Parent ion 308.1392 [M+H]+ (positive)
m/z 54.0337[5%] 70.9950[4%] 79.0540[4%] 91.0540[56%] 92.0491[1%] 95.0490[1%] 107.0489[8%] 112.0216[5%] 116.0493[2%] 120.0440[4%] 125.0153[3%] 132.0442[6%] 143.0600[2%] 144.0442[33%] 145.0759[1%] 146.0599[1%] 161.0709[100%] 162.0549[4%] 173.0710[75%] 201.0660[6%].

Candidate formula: C18H17N3O2
Precursor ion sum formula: C18H18N3O2+
Main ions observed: 173.0710 C10H9N2O+, 161.0709 C9H9N2O+, 91.0540 C7H7+
Structurally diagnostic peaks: 91.0540 = benzyl/tropylium
Substructure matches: amide; benzene ring; pyrimidine
Candidate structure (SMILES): Cc1nc(OCC(=O)NCc2ccccc2)c2ccccc2n1
MS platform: Orbitrap ID-X
Energy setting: NCE 60%
